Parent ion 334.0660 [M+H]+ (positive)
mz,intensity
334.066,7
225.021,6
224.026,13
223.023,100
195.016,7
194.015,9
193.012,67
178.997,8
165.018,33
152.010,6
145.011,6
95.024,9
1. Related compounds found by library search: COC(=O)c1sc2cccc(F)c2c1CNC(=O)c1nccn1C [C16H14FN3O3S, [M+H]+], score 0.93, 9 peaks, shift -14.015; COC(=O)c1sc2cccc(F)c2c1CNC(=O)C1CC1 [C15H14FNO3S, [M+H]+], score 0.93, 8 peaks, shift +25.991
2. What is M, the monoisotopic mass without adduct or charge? 333.0583
3. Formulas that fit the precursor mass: C15H12FN3O3S (+1.2 ppm), C10H7F4N7O2 (-3.0 ppm), C9H14F3N3O5S (-5.7 ppm), C7H17ClFN7OS2 (-6.4 ppm); 86 CHNOPSFCl formulas within 10 ppm
4. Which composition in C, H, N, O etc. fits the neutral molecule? C15H12FN3O3S
5. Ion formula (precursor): C15H13FN3O3S+
6. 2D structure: COC(=O)c1sc2cccc(F)c2c1CNC(=O)c1cnc[nH]1
7. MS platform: Bruker timsTOF Pro 2
8. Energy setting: 20/40/60 eV combined
9. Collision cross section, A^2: 169.1
